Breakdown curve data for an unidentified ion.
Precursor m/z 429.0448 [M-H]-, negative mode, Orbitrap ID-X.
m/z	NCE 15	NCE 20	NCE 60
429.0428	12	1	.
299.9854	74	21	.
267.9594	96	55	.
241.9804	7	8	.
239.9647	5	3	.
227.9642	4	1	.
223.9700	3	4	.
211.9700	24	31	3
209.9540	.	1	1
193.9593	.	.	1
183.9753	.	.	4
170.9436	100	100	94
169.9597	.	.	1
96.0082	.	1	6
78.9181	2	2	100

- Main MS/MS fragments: 299.9854 C11H11BrNO4-; 267.9594 C10H7BrNO3-; 211.9700 C8H7BrNO-; 170.9436 C6H4BrO-
- What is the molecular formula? C20H19BrN2O4
- Best-matching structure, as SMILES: COC(=O)C(Cc1c[nH]c2ccccc12)NC(=O)COc1ccc(Br)cc1
